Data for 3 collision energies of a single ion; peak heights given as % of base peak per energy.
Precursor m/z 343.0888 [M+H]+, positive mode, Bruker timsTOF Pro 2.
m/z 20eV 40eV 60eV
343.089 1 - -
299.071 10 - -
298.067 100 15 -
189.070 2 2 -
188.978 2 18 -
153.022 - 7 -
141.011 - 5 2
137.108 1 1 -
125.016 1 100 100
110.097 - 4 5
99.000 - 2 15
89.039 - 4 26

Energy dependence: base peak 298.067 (C14H17ClNO2S+) at low CE -> 125.016 (C7H6Cl+) at high CE.
Main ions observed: 298.067 C14H17ClNO2S+, 188.978 C7H6ClO2S+, 125.016 C7H6Cl+, 89.039 C7H5+
Write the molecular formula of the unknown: C15H19ClN2O3S
What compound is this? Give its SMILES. Cc1cccc(Cl)c1S(=O)(=O)N1CC2CCCC2C1C(N)=O
Exam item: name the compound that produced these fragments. 2-(2-chloro-6-methylbenzenesulfonyl)-octahydrocyclopenta[c]pyrrole-1-carboxamide
